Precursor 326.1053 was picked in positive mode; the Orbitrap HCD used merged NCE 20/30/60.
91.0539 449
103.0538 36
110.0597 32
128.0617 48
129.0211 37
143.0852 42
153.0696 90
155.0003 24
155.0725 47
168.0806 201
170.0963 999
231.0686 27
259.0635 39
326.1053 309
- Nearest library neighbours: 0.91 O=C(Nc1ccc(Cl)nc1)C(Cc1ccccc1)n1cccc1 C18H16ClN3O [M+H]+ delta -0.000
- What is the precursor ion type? [M+H]+
- Identify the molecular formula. C18H16ClN3O
- What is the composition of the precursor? C18H17ClN3O+
- Motif-indicating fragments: 91.0539 = benzyl/tropylium
- Present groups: amide, benzene ring, pyridine, aryl chloride
- Resolved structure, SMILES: O=C(Nc1ccc(Cl)cn1)C(Cc1ccccc1)n1cccc1
